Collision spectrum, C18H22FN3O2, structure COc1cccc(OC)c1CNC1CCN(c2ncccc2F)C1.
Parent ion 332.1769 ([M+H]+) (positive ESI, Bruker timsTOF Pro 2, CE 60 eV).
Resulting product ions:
# MZ	Relative	annotation
91.0547	1.00	C7H7+
77.0391	0.24	C6H5+
125.0505	0.09	C6H6FN2+
122.0825	0.09	C7H10N2+
103.0538	0.06	C8H7+
105.0337	0.04	C7H5O+
106.0405	0.04
106.0430	0.04
103.0558	0.03
137.1065	0.03
105.0361	0.02
93.0704	0.02	C7H9+
160.0530	0.02
